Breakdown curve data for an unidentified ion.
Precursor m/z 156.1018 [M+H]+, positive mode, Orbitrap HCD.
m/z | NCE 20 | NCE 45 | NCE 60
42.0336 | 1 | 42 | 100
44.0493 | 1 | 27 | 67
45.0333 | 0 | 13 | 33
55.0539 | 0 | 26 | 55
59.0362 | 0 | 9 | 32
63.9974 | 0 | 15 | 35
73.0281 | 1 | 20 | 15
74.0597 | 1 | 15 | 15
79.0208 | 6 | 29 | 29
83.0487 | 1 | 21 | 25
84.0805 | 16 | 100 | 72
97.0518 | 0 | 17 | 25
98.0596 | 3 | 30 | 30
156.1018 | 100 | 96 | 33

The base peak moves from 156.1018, C8H14NO2+, at the lowest energy to 42.0336, C2H4N+, at the highest.
{"fragments": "98.0596 C5H8NO+; 97.0518 C5H7NO+; 84.0805 C5H10N+; 83.0487 C5H7O+; 55.0539 C4H7+; 45.0333 C2H5O+; 44.0493 C2H6N+; 42.0336 C2H4N+", "formula": "C8H13NO2", "class": "Organoheterocyclic compounds > Oxazinanes > Morpholines", "smiles": "CN1C2CC(O)CC1C1OC12", "name": "Scopine"}
